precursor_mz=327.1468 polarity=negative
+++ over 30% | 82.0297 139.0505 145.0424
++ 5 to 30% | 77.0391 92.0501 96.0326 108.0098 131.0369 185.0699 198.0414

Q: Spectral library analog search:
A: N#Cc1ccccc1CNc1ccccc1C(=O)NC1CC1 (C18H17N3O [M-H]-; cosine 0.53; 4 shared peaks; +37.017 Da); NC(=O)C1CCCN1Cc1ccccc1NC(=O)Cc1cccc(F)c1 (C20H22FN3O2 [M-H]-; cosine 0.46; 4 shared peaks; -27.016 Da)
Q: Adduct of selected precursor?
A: [M-H]-
Q: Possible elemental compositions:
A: C17H20N4O3 (+1.6 ppm), C12H21ClN8O (+4.2 ppm), C17H20F4N2 (-6.7 ppm), C14H24N4O3S (-8.6 ppm), C10H25N4O6P (+8.9 ppm); 44 CHNOPSFCl formulas within 10 ppm
Q: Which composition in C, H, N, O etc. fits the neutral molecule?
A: C17H20N4O3
Q: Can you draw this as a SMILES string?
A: Cn1c(=O)cc(CNc2ccccc2C(=O)NC2CC2)n(C)c1=O
Q: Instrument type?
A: Bruker timsTOF Pro 2
Q: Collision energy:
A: 60 eV
Q: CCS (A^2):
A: 177.4
